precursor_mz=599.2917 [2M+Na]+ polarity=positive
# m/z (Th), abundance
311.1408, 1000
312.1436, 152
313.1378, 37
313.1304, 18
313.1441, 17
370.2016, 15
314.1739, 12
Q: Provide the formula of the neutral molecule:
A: C13H24N2O3S
Q: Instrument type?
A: Bruker timsTOF Pro 2
Q: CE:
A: 40 eV
Q: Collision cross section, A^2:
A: 241.0
